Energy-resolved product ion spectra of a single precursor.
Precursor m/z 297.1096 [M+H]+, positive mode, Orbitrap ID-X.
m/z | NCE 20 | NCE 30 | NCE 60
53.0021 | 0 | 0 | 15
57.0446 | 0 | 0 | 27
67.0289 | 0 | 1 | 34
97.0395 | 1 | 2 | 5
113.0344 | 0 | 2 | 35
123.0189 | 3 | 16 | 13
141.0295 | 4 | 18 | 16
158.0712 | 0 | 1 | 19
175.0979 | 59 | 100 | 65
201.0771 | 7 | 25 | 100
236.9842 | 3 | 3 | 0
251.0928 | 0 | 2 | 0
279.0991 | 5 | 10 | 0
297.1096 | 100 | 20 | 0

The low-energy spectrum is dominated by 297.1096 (C14H13N6O2+), the high-energy spectrum by 201.0771 (C10H9N4O+).
- Label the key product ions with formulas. 279.0991 C14H11N6O+; 201.0771 C10H9N4O+; 175.0979 C9H11N4+; 158.0712 C9H8N3+; 123.0189 C5H3N2O2+; 67.0289 C3H3N2+
- From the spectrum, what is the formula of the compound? C14H12N6O2
- What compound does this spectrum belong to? N-[3-(5-methyl-1H-1,2,4-triazol-3-yl)phenyl]-6-oxo-1,6-dihydropyridazine-3-carboxamide
- SMILES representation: Cc1nc(-c2cccc(NC(=O)c3ccc(=O)[nH]n3)c2)n[nH]1
